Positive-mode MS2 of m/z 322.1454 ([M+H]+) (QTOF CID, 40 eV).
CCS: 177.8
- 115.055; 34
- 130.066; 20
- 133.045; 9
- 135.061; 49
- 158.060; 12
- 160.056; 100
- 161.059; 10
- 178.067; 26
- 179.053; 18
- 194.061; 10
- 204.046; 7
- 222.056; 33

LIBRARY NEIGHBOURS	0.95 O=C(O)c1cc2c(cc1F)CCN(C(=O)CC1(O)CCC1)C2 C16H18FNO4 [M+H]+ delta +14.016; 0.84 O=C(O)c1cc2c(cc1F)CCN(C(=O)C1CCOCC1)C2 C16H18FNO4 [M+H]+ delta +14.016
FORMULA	C17H20FNO4
PRECURSOR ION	C17H21FNO4+
FRAGMENTS	222.056 C11H9FNO3+; 194.061 C10H9FNO2+; 178.067 C10H9FNO+; 160.056 C10H7FN+; 158.060 C10H8NO+; 135.061 C9H8F+; 130.066 C9H8N+; 115.055 C9H7+
GROUPS	carboxylic acid, amide, methoxy, benzene ring, aryl fluoride
SMILES	O=C(CC1(OC)CCC1)N1CCc2cc(F)c(C(=O)O)cc2C1
